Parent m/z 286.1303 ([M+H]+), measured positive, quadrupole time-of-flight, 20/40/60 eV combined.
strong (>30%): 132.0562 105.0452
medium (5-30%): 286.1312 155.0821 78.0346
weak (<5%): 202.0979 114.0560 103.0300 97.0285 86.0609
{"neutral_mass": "285.1226", "precursor_ion": "C14H16N5O2+", "fragments": "132.0562 C7H6N3+; 105.0452 C6H5N2+; 78.0346 C5H4N+", "formula": "C14H15N5O2", "rdbe": "10", "groups": "aniline nitrogen; nitrile; pyridine", "smiles": "Cc1noc(C2OCCC2CNc2cccnc2C#N)n1"}
